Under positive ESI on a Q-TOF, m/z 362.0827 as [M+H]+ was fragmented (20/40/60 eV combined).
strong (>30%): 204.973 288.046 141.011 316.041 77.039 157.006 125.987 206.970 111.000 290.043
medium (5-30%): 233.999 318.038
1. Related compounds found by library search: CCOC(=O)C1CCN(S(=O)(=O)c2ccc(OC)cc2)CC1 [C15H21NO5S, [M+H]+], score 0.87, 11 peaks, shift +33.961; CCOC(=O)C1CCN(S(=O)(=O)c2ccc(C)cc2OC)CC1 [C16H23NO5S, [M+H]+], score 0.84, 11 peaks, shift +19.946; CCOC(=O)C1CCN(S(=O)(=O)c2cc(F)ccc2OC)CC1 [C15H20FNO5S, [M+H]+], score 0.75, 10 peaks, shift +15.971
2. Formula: C15H20ClNO5S
3. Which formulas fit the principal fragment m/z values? 288.046 C12H15ClNO3S+, 204.973 C7H6ClO3S+, 141.011 C7H6ClO+
4. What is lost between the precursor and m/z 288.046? C3H6O2
5. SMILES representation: CCOC(=O)C1CCN(S(=O)(=O)c2ccc(Cl)c(OC)c2)CC1
